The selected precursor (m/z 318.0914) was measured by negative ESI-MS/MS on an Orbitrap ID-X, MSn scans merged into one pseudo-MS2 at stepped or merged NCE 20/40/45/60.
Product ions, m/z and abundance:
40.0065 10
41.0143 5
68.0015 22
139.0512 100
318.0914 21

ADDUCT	[M-H]-
FORMULA	C15H17N3O3S
SMILES	O1CCCC1C(=O)Nc1nnc(Cc2ccc(OC)cc2)s1
